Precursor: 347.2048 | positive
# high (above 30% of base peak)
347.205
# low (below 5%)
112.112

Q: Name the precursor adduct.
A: [M+H]+
Q: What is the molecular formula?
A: C16H25F3N4O
Q: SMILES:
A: Cc1nn(CC(F)(F)F)c(C)c1CC(=O)NCC1CCCN(C)C1
Q: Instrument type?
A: Orbitrap ID-X
Q: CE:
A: NCE 20%
